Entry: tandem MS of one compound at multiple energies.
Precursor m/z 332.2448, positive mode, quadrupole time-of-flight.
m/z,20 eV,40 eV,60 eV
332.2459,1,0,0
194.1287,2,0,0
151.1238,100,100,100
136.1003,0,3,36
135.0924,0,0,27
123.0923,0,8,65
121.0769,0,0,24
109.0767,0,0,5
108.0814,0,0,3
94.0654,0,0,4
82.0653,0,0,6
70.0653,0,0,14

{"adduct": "[M+H]+", "fragments": "151.1238 C9H15N2+, 136.1003 C8H12N2+, 135.0924 C8H11N2+, 123.0923 C7H11N2+, 121.0769 C7H9N2+, 70.0653 C4H8N+", "formula": "C18H29N5O", "name": "(2S,3S)-N-[(3,5-diethyl-1-methyl-1H-pyrazol-4-yl)methyl]-2-(1-methyl-1H-imidazol-2-yl)oxan-3-amine", "smiles": "CCc1nn(C)c(CC)c1CNC1CCCOC1c1nccn1C"}
